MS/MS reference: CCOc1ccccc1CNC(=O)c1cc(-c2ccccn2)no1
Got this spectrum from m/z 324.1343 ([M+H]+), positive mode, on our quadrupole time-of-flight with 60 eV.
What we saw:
65.0389 7
77.0387 23
78.0338 14
79.0543 14
91.0545 100
105.0449 9
107.0492 18
115.0545 9
Collision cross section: 187.2
